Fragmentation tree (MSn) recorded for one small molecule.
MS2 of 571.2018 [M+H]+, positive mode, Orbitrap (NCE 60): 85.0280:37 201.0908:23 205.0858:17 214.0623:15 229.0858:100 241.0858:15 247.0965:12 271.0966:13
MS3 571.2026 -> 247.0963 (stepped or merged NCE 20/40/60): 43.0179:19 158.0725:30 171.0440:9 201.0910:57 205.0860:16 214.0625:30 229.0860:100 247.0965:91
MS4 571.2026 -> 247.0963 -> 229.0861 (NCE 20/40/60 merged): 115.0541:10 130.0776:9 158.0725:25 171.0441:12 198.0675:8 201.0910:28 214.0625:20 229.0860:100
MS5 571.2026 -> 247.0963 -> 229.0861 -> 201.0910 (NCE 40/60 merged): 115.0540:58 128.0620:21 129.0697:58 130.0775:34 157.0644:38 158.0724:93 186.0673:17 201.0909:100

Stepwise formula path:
C26H35O14+ -(C12H20O10)-> C14H15O4+ -(H2O)-> C14H13O3+ -(CO)-> C13H13O2+
Formula: C26H34O14
Name: Torachrysone gentiobioside
Smiles: OC1C(O)C(CO)OC(OCC2OC(Oc3cc(OC)cc4cc(C)c(C(C)=O)c(O)c34)C(O)C(O)C2O)C1O
Reported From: Senna tora
